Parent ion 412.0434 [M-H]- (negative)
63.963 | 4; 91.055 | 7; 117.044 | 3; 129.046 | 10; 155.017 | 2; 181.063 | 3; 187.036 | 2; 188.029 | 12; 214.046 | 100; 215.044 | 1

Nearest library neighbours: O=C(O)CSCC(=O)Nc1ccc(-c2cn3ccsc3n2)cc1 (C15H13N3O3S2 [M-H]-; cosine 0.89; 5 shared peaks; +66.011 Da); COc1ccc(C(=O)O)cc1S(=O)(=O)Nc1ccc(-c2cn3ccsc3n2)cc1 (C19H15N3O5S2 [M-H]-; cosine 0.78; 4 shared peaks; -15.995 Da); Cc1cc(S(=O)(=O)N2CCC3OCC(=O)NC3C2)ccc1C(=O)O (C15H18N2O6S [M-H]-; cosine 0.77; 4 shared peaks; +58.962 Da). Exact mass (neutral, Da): 413.0504. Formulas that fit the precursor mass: C19H15N3O4S2 (+0.7 ppm), C12H15F3N5O4PS (-6.7 ppm), C18H14F3NO5S (-9.2 ppm), C11H14F2N5O8P (-10.0 ppm); 240 CHNOPSFCl formulas within 10 ppm. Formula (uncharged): C19H15N3O4S2. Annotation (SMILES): Cc1ccc(C(=O)O)cc1S(=O)(=O)Nc1ccc(-c2cn3ccsc3n2)cc1. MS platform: Bruker timsTOF Pro 2. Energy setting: 60 eV. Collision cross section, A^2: 201.4.
